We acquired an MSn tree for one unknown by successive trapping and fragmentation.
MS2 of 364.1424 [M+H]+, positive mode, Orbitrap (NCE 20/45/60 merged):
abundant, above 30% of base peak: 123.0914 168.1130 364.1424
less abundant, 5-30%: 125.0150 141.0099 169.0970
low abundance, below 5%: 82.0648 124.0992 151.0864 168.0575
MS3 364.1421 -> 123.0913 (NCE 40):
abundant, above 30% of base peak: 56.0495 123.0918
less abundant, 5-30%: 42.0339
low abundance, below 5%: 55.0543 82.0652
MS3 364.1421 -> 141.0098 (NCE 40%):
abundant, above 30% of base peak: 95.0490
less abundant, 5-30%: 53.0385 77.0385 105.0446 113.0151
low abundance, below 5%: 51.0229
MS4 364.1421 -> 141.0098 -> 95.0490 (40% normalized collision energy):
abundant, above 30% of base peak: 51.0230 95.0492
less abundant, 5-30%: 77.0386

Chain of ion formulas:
C18H23ClN3O3+ -(C11H12ClNO3)-> C7H11N2+
C18H23ClN3O3+ -(C11H17N3O2)-> C7H6ClO+
{"formula": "C18H22ClN3O3", "smiles": "CCC(NC(=O)Cc1c(C)nn(C)c1C)(C(=O)O)c1ccc(Cl)cc1"}
